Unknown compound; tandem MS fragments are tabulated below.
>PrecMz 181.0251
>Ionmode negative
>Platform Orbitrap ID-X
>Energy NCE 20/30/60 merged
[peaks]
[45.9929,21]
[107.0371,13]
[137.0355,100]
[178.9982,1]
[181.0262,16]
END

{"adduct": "[M-H]-", "formula": "C7H6N2O4", "smiles": "Nc1ccc([N+](=O)[O-])cc1C(=O)O", "name": "2-AMINO-5-NITROBENZOIC ACID"}
